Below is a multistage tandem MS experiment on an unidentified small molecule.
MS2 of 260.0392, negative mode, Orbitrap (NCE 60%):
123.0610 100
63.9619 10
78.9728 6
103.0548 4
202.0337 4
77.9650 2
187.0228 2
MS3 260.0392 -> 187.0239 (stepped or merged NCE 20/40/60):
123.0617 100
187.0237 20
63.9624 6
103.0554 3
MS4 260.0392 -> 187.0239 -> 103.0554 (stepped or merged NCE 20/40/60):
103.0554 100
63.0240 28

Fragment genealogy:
C10H11FNO4S- -(C2H3NO2)-> C8H8FO2S- -(FHO2S)-> C8H7-
- Precursor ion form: [M-H]-
- What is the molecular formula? C10H12FNO4S
- Can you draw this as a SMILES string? Cc1cc(F)cc(C)c1S(=O)(=O)NCC(=O)O
